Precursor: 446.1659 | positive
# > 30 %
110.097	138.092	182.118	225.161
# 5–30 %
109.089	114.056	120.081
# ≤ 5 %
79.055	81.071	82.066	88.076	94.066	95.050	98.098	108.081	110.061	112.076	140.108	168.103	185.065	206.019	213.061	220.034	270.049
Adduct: [M+H]+
Formula: C20H26ClF2N3O4
Fragments: 114.056 C5H8NO2+, 110.097 C7H12N+, 109.089 C7H11N+, 82.066 C5H8N+, 81.071 C6H9+
Smiles: C1CC(C(=O)N2CCOCC2)CCN1C(C)C(=O)Nc1ccc(OC(F)F)c(Cl)c1
Instrument: Bruker timsTOF Pro 2
Collision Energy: 60 eV
Ccs: 211.5
